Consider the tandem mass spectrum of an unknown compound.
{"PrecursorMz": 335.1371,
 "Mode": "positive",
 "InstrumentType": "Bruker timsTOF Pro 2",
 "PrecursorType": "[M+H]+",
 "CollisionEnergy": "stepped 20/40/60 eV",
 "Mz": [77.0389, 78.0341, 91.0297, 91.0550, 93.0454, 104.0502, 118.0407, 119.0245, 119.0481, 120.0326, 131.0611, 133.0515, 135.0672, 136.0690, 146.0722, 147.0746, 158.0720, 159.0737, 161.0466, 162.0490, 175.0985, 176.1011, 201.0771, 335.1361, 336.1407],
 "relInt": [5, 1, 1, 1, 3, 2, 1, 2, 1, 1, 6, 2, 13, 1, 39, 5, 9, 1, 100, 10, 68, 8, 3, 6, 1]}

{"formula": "C16H14N8O", "smiles": "O=C(NCc1nncn1-c1ccccc1)Nc1nc2ccccn2n1"}
